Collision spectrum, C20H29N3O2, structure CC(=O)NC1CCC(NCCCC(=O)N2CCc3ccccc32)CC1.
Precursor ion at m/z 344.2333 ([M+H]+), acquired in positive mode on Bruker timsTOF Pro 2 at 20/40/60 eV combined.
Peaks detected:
# high, 30-100%
344.234 [C20H30N3O2+] 188.108 [C12H14NO+] 128.050 [C9H6N+]
# mid, 5-30%
225.160 [C12H21N2O2+] 146.060 [C9H8NO+] 121.040 120.081 [C8H10N+] 118.065 [C8H8N+]
# low, 0-5%
183.149 [C10H19N2O+] 166.123 [C10H16NO+] 140.107 [C8H14NO+] 86.060 [C4H8NO+] 81.070 [C6H9+]
